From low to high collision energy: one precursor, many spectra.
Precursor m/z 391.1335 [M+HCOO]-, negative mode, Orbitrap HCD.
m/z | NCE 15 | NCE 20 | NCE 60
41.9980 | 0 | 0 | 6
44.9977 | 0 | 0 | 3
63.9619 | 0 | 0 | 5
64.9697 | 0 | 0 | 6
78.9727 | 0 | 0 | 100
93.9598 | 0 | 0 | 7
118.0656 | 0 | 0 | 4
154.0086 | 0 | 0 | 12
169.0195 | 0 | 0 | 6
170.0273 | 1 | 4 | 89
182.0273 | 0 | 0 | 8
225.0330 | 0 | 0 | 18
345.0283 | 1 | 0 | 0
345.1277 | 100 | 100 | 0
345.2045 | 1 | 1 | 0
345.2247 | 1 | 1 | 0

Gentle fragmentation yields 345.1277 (C18H21N2O3S-) as the main ion, while stronger fragmentation makes 78.9727 (HNO2S-) the main ion.
Identify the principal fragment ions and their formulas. 345.1277 C18H21N2O3S-; 225.0330 C9H9N2O3S-; 170.0273 C7H8NO2S-; 154.0086 C7H6O2S-; 78.9727 HNO2S-. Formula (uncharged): C18H22N2O3S. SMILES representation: CCC(C(=O)NCCc1ccc(S(N)(=O)=O)cc1)c1ccccc1. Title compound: 2-phenyl-N-[2-(4-sulfamoylphenyl)ethyl]butanamide.
